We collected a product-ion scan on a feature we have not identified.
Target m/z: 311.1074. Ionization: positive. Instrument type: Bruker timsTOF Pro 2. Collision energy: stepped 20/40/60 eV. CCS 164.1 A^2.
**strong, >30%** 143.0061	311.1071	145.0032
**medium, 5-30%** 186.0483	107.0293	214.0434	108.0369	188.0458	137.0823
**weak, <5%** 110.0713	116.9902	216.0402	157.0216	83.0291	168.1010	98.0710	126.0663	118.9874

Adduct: [M+H]+
Formula: C14H16ClFN4O
Smiles: Cc1n[nH]c(C2CN(Cc3cc(F)ccc3Cl)CCO2)n1
